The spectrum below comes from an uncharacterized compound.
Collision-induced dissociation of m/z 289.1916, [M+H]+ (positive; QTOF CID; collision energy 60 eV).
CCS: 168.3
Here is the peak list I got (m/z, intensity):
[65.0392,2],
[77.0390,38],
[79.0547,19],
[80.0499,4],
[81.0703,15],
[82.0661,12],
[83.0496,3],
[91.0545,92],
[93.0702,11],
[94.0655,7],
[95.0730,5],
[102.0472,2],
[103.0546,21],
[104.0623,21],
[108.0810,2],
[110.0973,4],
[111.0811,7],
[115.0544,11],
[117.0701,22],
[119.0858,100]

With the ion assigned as [M+H]+, the free molecule has mass 289.1916 - 1.0073 = 288.1843.
There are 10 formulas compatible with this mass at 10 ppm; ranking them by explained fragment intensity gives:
C17H24N2O2 +1.9 ppm, 93%
C10H21FN8O +7.2 ppm, 80%
C10H24N8S -0.5 ppm, 79%
C7H22F2N8O2 +3.3 ppm, 26%
In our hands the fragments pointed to C17H24N2O2: +1.9 ppm, RDBE 7.
Product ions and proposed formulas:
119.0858 C9H11+, loss of C8H14N2O2
117.0701 C9H9+, loss of C8H16N2O2
104.0623 C8H8+, loss of C9H17N2O2
103.0546 C8H7+, loss of C9H18N2O2
91.0545 C7H7+, loss of C10H18N2O2; benzyl/tropylium
79.0547 C6H7+, loss of C11H18N2O2
77.0390 C6H5+, loss of C11H20N2O2; phenyl
The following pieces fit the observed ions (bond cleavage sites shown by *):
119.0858 *Cc1ccc(C)cc1C
117.0701 *Cc1ccc(C)cc1C
104.0623 *c1ccc(C)cc1C
103.0546 *c1ccc(C)cc1C
Record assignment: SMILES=Cc1ccc(CNC(=O)NC2CC23CCOCC3)c(C)c1; formula=C17H24N2O2
Stereochemistry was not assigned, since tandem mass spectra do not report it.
